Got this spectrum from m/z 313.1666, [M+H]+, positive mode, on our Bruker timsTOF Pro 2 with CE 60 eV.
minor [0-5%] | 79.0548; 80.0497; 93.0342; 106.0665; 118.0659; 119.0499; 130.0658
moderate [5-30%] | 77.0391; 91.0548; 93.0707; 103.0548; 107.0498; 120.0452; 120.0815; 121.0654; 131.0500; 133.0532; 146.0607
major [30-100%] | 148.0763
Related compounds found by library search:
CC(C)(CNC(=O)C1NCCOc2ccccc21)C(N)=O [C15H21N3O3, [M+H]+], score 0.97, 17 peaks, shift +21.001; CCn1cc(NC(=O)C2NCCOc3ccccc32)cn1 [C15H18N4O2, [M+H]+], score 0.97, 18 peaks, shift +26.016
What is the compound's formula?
C17H20N4O2
Major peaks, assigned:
148.0763 C9H10NO+, 131.0500 C9H7O+, 121.0654 C8H9O+, 120.0452 C7H6NO+, 107.0498 C7H7O+, 103.0548 C8H7+, 91.0548 C7H7+, 77.0391 C6H5+
Annotation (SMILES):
C1COc2ccccc2C(C(=O)Nc2cnn(CC3CC3)c2)N1
Title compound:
N-[1-(cyclopropylmethyl)-1H-pyrazol-4-yl]-2,3,4,5-tetrahydro-1,4-benzoxazepine-5-carboxamide
